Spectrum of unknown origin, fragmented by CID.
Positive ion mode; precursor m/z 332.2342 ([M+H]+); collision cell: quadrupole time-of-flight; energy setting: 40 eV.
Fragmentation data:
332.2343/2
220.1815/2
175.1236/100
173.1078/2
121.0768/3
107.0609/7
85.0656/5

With [M+H]+ as the ion type, we get M = 332.2342 - 1.0073 = 331.2269.
Accurate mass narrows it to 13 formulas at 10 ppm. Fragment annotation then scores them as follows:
C19H29N3O2 +2.9 ppm, 96%
C12H26FN9O +7.5 ppm, 10%
C14H27F2N7 -8.1 ppm, 10%
Scoring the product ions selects C19H29N3O2 (mass error +2.9 ppm, RDBE 7).
Top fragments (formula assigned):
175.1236 C11H15N2+, loss of C8H15NO2
121.0768 C7H9N2+, loss of C12H21NO2
107.0609 C6H7N2+, loss of C13H23NO2
85.0656 C5H9O+, loss of C14H21N3O
Candidate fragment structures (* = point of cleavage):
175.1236 *CC1CCN(c2ccccn2)CC1
85.0656 *C1CCCOC1
Solution: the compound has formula C19H29N3O2 and SMILES CCN(CC1CCN(c2ccccn2)CC1)C(=O)C1CCCOC1.
